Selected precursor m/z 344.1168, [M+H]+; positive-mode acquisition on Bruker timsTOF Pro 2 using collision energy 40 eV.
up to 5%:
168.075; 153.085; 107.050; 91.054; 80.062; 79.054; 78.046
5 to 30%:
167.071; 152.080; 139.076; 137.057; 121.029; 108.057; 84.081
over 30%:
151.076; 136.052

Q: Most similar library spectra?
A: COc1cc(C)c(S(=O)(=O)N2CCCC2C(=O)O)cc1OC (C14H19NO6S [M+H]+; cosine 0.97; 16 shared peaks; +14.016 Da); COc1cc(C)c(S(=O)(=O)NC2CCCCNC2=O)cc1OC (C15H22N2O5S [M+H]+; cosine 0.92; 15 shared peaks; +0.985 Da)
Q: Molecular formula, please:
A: C15H21NO6S
Q: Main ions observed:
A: 151.076 C9H11O2+; 136.052 C8H8O2+; 84.081 C5H10N+
Q: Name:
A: 1-(4,5-dimethoxy-2-methylbenzenesulfonyl)piperidine-2-carboxylic acid
Q: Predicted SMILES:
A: COc1cc(C)c(S(=O)(=O)N2CCCCC2C(=O)O)cc1OC
